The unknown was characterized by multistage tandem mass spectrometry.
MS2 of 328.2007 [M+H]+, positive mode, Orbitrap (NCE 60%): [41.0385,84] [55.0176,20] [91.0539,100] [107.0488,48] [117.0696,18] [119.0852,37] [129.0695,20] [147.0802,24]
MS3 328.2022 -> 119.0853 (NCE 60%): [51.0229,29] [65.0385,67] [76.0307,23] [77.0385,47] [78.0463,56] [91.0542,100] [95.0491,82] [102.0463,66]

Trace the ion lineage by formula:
C19H26N3O2+ -(C10H15N3O2)-> C9H11+
formula: C19H25N3O2
smiles: OC1CC(Cn2cccn2)CC1NCc1ccc(OC2CC2)cc1
